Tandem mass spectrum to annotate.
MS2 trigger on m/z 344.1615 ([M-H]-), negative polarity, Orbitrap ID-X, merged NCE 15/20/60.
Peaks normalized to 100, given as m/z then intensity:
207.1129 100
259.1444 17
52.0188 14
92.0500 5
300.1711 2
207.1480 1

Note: [M-H]- assumed; M = 344.1615 + 1.0073 = 345.1688 Da.
Entry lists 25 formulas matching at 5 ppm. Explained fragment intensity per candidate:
C18H23N3O4 -0.2 ppm, 100%
C11H23N9O2S -2.2 ppm, 100%
C13H24ClN7O2 +2.2 ppm, 100%
C12H24N7O3P +2.8 ppm, 100%
Tie-break: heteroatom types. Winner C18H23N3O4 (-0.2 ppm, RDBE 9); runner-up C11H23N9O2S needs more element kinds.
Which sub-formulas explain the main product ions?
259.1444 C15H19N2O2-, loss of C3H3NO2
207.1129 C11H15N2O2-, loss of C7H7NO2
92.0500 C6H6N-, loss of C12H16N2O4
52.0188 C3H2N-, loss of C15H20N2O4
The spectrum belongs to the C18H23N3O4 compound C1CC(NC(=O)C2CC(C(=O)O)=NN2c2ccccc2)CC(C)(C)O1.
